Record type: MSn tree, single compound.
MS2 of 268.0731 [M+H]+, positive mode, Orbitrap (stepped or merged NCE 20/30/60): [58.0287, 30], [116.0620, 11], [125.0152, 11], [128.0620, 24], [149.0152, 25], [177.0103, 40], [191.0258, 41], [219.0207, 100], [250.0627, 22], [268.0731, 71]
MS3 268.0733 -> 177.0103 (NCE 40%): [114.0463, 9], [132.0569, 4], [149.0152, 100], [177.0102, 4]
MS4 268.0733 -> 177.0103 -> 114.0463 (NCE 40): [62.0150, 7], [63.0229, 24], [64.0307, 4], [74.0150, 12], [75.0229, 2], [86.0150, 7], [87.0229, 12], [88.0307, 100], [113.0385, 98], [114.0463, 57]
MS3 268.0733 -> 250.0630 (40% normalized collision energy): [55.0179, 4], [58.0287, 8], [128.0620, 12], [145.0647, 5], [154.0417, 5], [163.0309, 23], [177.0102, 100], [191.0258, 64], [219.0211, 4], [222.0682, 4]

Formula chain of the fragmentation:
C13H15ClNO3+ -(C3H9NO2)-> C10H6ClO+ -(CClO)-> C9H6+
C13H15ClNO3+ -(H2O)-> C13H13ClNO2+
1. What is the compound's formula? C13H14ClNO3
2. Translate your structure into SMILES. CN1C(=O)CCC(C(=O)O)C1c1cccc(Cl)c1
